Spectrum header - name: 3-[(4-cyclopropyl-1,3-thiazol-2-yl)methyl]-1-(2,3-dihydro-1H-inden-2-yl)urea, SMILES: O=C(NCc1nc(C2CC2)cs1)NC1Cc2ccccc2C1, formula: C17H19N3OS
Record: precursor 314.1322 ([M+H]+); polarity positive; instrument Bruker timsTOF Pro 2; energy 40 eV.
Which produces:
S (>30%): m/z 138.038 [C7H8NS+]
M (5-30%): m/z 117.070 [C9H9+] 111.027 98.019 97.011
W (<5%): m/z 181.043 [C8H9N2OS+] 155.064 [C7H11N2S+] 115.055 [C9H7+] 110.018 [C6H6S+] 110.006 [C5H4NS+] 105.057 94.065
Collision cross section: 179.5
